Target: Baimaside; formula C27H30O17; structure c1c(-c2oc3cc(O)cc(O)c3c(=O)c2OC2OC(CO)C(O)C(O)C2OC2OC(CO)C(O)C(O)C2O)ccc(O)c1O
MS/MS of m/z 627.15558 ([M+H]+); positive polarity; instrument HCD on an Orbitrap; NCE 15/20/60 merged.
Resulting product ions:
| m/z | rel. int. | ion |
|---|---|---|
| 69.03313 | 49 | C4H5O+ |
| 85.02805 | 127 | C4H5O2+ |
| 97.02796 | 54 | C5H5O2+ |
| 137.02310 | 55 | C7H5O3+ |
| 145.04925 | 87 | C6H9O4+ |
| 153.01813 | 59 | C7H5O4+ |
| 229.04961 | 61 |  |
| 303.05042 | 999 | C15H11O7+ |
